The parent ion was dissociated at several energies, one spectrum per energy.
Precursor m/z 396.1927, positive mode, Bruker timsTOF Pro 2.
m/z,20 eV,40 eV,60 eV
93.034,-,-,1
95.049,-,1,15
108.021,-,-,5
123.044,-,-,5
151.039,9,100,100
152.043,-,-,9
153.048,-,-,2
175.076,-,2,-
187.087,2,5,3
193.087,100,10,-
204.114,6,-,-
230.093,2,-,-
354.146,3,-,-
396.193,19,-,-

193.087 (C11H13O3+) rules the low-energy spectrum, and 151.039 (C8H7O3+) rules the high-energy one.
How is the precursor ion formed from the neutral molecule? [M+H]+. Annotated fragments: 193.087 C11H13O3+, 151.039 C8H7O3+, 95.049 C6H7O+. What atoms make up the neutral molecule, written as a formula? C22H25N3O4. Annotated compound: 4-methoxy-N-[1-(1-oxo-1,2-dihydrophthalazin-2-yl)propan-2-yl]-2-(propan-2-yloxy)benzamide. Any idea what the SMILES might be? COc1ccc(C(=O)NC(C)Cn2ncc3ccccc3c2=O)c(OC(C)C)c1.
